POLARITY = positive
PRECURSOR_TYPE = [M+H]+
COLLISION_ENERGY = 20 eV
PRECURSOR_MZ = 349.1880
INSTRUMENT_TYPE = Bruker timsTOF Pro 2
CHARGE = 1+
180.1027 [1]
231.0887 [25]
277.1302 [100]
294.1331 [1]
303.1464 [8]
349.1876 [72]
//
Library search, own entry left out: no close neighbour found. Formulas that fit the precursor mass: C17H24N4O4 (+2.8 ppm), C14H28ClF3N2O2 (+4.5 ppm), C11H25N8O3P (+5.7 ppm), C13H26FN6O2P (-9.1 ppm); 39 CHNOPSFCl formulas within 10 ppm. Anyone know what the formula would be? C17H24N4O4. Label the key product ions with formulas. 303.1464 C15H19N4O3+; 277.1302 C13H17N4O3+; 231.0887 C11H11N4O2+. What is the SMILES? CCOC(=O)c1c(C)nn2c(=O)cc(CN3CCOCC3(C)C)[nH]c12. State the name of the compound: ethyl 5-[(3,3-dimethylmorpholin-4-yl)methyl]-2-methyl-7-oxo-4H,7H-pyrazolo[1,5-a]pyrimidine-3-carboxylate.
